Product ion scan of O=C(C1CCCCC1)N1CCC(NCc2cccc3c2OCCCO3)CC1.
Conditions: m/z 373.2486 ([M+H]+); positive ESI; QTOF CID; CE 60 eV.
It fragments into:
[163.076 33][C10H11O2+]  [135.045 100][C8H7O2+]  [123.045 13][C7H7O2+]  [122.037 3][C7H6O2+]  [117.070 13][C9H9+]  [115.055 10][C9H7+]  [107.087 3][C8H11+]  [107.050 19][C7H7O+]  [105.071 3][C8H9+]  [105.034 10][C7H5O+]  [95.050 3][C6H7O+]  [93.034 4][C6H5O+]  [91.055 10][C7H7+]  [79.055 17][C6H7+]  [77.039 27][C6H5+]  [65.039 2][C5H5+]
Ion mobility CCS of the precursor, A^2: 193.9
